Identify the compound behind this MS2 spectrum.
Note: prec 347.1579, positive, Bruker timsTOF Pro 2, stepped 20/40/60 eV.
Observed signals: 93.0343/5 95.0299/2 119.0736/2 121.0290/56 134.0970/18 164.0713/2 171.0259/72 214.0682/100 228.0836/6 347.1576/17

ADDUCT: [M+H]+
FORMULA: C19H20F2N2O2
SMILES: CN1CCN(C(=O)c2ccc(OC(F)F)cc2)C(c2ccccc2)C1
